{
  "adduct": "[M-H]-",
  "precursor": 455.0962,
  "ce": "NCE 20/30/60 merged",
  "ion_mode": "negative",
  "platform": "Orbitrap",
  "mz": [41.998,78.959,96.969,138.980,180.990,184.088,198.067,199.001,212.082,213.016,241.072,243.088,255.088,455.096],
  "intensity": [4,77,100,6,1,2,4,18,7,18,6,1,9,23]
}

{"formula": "C17H21N4O9P", "smiles": "c1(C)cc2c(cc1C)nc1c(=O)[nH]c(=O)nc-1n2CC(O)C(O)C(O)COP(=O)(O)O", "name": "flavin mononucleotide"}
